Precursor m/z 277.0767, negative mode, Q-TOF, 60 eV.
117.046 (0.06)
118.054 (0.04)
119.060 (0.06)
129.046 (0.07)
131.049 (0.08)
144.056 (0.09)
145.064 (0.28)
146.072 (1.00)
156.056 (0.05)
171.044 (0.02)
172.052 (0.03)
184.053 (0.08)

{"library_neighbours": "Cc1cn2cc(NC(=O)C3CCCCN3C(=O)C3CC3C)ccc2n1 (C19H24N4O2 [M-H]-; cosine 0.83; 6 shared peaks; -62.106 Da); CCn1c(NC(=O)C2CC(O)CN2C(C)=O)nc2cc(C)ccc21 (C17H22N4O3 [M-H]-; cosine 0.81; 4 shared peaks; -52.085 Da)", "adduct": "[M-H]-", "neutral_mass": "278.0837", "candidate_formulas": "C12H14N4O2S (+0.8 ppm), C7H17F3N4S2 (-2.5 ppm), C10H16FN2O4P (+2.9 ppm), C7H9F3N8O (-4.2 ppm), C8H16F2O8 (+9.5 ppm); 37 CHNOPSFCl formulas within 10 ppm", "formula": "C12H14N4O2S", "precursor_ion": "C12H13N4O2S-", "fragments": "146.072 C8H8N3-; 144.056 C8H6N3-; 129.046 C8H5N2-; 119.060 C7H7N2-; 117.046 C7H5N2-", "groups": "amide, thioether, benzene ring, pyrazole", "smiles": "c1(NC(=O)CSCC(N)=O)ccc(C)c2cn[nH]c12"}
